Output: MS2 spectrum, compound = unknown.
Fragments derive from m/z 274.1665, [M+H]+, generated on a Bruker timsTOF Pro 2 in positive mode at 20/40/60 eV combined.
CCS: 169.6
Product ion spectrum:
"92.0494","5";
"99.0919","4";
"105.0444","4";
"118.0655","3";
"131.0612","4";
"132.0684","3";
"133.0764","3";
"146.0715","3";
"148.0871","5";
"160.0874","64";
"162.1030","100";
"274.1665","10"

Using [M+H]+, the arithmetic 274.1665 - 1.0073 gives 273.1592 Da for M.
With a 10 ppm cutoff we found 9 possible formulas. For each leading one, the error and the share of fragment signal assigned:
C14H19N5O +1.0 ppm, 100%
C11H20FN5O2 -3.2 ppm, 8%
C12H24N3O2P -5.1 ppm, 6%
Final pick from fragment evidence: C14H19N5O, at +1.0 ppm, RDBE 8.
Main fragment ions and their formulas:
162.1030 C9H12N3+, loss of C5H8N2O
160.0874 C9H10N3+, loss of C5H10N2O
148.0871 C8H10N3+, loss of C6H10N2O
146.0715 C8H8N3+, loss of C6H12N2O
131.0612 C8H7N2+, loss of C6H13N3O
99.0919 C5H11N2+, loss of C9H9N3O
92.0494 C6H6N+, loss of C8H14N4O
Which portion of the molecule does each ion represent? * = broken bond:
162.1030 *Cc1cnc2c(c1)c(C)nn2C
160.0874 *Cc1cnc2c(c1)c(C)nn2C
148.0871 *c1cnc2c(c1)c(C)nn2C
146.0715 *c1cnc2c(c1)c(C)nn2C
So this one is 4-({1,3-dimethyl-1H-pyrazolo[3,4-b]pyridin-5-yl}methyl)-6-methylpiperazin-2-one, C14H19N5O, with SMILES Cc1nn(C)c2ncc(CN3CC(=O)NC(C)C3)cc12.
